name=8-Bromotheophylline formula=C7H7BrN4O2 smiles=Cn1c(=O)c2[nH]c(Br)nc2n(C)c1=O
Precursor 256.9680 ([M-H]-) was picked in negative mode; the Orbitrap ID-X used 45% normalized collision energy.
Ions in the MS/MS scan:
78.919 45
163.026 4
171.952 13
199.946 73
212.942 3
217.957 3
241.944 100
256.967 54
